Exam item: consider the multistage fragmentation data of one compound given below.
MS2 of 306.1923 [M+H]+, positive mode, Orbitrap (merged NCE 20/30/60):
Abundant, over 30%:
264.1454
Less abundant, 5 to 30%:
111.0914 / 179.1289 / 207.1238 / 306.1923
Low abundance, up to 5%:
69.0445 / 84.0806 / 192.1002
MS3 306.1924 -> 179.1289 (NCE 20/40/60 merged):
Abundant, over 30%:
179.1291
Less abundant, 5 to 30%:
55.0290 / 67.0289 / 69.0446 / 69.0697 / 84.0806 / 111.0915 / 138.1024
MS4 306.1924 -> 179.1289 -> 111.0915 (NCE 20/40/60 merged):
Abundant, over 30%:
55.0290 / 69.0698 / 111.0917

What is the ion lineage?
C15H24N5O2+ -(C6H9NO2)-> C9H15N4+
1. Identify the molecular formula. C15H23N5O2
2. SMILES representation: CC(C)n1c(N2CCCCC2)nc2c1c(=O)n(C)c(=O)n2C
